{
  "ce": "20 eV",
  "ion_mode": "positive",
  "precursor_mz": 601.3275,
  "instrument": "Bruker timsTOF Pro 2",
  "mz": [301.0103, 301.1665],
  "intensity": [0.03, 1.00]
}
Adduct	[2M+H]+
Formula	C16H20N4O2
